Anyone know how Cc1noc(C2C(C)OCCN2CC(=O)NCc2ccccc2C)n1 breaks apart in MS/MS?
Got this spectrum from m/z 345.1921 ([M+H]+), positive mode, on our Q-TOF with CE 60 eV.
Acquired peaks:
- intense (30-100%): 112.076
- moderate (5-30%): 84.045	99.069	105.071
- faint (0-5%): 79.055	103.055
Collision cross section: 183.4
